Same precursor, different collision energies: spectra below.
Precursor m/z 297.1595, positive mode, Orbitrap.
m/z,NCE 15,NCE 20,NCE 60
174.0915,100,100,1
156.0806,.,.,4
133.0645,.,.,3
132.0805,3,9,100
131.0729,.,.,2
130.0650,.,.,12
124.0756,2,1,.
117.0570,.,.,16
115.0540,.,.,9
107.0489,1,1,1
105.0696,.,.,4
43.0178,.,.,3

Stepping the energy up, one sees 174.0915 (C11H12NO+) lose its lead to 132.0805 (C9H10N+).
Precursor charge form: [M+H]+. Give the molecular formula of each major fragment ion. 174.0915 C11H12NO+; 132.0805 C9H10N+; 130.0650 C9H8N+; 117.0570 C8H7N+. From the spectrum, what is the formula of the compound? C18H20N2O2. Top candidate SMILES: CC(=O)N1CCC(NCc2cccc(O)c2)c2ccccc21.
